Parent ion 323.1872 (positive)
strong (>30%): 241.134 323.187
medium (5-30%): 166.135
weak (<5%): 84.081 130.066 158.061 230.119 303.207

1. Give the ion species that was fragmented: [M+H]+
2. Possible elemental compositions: C19H22N4O (+1.7 ppm), C15H27FO6 (+2.3 ppm), C19H30S2 (+3.2 ppm), C11H26N6O3S (+3.8 ppm); 25 CHNOPSFCl formulas within 10 ppm
3. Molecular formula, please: C19H22N4O
4. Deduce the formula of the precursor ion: C19H23N4O+
5. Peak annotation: 241.134 C15H17N2O+, 166.135 C9H16N3+, 158.061 C10H8NO+, 84.081 C5H10N+
6. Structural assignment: Cc1cnn(CC2CCCN2C(=O)Cc2c[nH]c3ccccc23)c1
7. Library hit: 2-(1H-indol-3-yl)-1-{2-[(4-methyl-1H-pyrazol-1-yl)methyl]pyrrolidin-1-yl}ethan-1-one
8. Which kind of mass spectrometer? Bruker timsTOF Pro 2
9. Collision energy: 20 eV
10. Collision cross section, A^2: 176.0
